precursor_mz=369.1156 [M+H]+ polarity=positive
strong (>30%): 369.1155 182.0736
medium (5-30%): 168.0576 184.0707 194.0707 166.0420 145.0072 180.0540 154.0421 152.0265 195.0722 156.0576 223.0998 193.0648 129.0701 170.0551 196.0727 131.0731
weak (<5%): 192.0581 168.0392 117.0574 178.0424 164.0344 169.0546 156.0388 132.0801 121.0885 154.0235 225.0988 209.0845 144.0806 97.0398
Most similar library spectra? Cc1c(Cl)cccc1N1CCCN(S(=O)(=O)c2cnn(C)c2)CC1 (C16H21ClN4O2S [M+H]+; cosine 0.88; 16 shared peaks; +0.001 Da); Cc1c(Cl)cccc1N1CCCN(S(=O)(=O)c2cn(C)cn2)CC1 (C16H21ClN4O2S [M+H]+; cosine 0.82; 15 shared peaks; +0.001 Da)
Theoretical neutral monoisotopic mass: 368.1074
Suggest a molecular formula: C16H21ClN4O2S
Can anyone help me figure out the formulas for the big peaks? 182.0736 C10H13ClN+; 168.0576 C9H11ClN+; 166.0420 C9H9ClN+; 154.0421 C8H9ClN+; 145.0072 C4H5N2O2S+
Candidate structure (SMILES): Cc1c(Cl)cccc1N1CCCN(S(=O)(=O)c2ccnn2C)CC1
Which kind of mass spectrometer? Bruker timsTOF Pro 2
Collision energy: stepped 20/40/60 eV
Collision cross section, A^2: 179.4
